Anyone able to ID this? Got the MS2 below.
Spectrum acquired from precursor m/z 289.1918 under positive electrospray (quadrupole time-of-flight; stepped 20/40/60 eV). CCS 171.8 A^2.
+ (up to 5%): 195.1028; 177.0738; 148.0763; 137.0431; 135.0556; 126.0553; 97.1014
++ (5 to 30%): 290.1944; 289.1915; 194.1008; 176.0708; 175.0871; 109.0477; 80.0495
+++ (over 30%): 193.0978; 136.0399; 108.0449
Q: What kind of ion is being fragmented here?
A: [M+H]+
Q: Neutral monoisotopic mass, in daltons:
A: 288.1838
Q: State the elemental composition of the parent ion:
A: C17H25N2O2+
Q: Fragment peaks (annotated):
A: 193.0978 C10H13N2O2+; 176.0708 C10H10NO2+; 175.0871 C10H11N2O+; 136.0399 C7H6NO2+; 108.0449 C6H6NO+; 97.1014 C7H13+; 80.0495 C5H6N+
Q: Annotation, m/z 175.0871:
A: C10H11N2O+
Q: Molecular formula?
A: C17H24N2O2
Q: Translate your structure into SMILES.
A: Cc1cc(O)nc(C(=O)N(C2CCC(C)CC2)C2CC2)c1
